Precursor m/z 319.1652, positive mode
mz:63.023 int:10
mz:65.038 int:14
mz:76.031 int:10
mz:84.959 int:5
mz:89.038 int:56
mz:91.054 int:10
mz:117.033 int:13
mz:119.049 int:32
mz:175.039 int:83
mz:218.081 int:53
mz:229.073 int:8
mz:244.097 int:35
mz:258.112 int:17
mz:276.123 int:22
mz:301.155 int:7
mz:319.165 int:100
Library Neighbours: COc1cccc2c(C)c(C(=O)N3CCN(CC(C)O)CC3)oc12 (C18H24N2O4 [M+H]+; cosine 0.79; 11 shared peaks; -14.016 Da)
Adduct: [M+H]+
Formula: C17H22N2O4
Fragments: 218.081 C12H12NO3+; 175.039 C10H7O3+; 89.038 C7H5+
Smiles: COc1cccc2cc(C(=O)N3CCN(CC(C)O)CC3)oc12
Instrument: Orbitrap ID-X, MSn scans merged into one pseudo-MS2
Collision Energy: NCE 20/40/45/60 merged
